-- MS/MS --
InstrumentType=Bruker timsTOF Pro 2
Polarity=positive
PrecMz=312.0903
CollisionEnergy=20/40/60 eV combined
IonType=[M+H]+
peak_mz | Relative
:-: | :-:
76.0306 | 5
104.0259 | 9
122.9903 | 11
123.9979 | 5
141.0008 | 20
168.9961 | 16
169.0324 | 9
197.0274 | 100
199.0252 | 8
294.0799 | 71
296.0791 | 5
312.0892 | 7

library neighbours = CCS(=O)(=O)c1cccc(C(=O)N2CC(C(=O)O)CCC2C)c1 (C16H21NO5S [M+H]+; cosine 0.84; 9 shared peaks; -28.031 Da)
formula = C14H17NO5S
fragments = 294.0799 C14H16NO4S+; 197.0274 C9H9O3S+; 168.9961 C7H5O3S+; 141.0008 C6H5O2S+; 122.9903 C6H3OS+
smiles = CCS(=O)(=O)c1cccc(C(=O)NC2CC(C(=O)O)C2)c1
